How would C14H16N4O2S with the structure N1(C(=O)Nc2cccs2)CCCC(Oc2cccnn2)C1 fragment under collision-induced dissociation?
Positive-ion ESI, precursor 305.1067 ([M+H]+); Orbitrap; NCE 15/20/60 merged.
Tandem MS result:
55.0540  4 (C4H7+); 56.0493  16 (C3H6N+); 67.0540  11 (C5H7+); 82.0285  2 (C4H4NO+); 84.0805  73 (C5H10N+); 110.0598  8 (C6H8NO+); 126.0006  21 (C5H4NOS+); 167.0273  2 (C7H7N2OS+); 209.0744  100 (C10H13N2OS+)
